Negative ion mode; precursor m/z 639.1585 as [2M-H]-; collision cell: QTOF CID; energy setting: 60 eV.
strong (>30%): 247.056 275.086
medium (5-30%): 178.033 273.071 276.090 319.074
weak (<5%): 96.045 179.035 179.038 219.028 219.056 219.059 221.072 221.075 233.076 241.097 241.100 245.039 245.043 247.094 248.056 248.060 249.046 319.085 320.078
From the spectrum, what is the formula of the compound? C15H16N2O4S
Annotated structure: O=C1CCSc2ccc(C(=O)N3CCCC3C(=O)O)cc2N1
Identify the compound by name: (2R)-1-(4-oxo-2,3,4,5-tetrahydro-1,5-benzothiazepine-7-carbonyl)pyrrolidine-2-carboxylic acid
